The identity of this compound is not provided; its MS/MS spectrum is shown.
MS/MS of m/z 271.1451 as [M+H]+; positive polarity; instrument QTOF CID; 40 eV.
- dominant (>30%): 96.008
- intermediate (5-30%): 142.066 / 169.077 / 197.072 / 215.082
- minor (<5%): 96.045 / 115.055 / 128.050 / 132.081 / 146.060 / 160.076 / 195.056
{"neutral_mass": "270.1368", "precursor_ion": "C16H19N2O2+", "fragments": "215.082 C12H11N2O2+; 197.072 C12H9N2O+; 169.077 C11H9N2+; 142.066 C10H8N+; 96.008 C4H2NO2+", "formula": "C16H18N2O2", "rdbe": "9", "groups": "amide; benzene ring", "smiles": "CC1CC(C)(C)N(C(=O)c2cocn2)c2ccccc21"}
